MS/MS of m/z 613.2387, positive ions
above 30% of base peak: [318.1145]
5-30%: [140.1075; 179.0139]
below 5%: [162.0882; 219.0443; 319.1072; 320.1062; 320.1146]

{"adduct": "[2M+Na]+", "neutral_mass": "295.1242", "formula": "C15H21NO3S", "groups": "amide, sulfone, benzene ring", "smiles": "Cc1ccc(S(=O)(=O)CC(C)NC(=O)CC2CC2)cc1", "instrument": "Bruker timsTOF Pro 2", "collision_energy": "60 eV", "ccs": "251.8"}
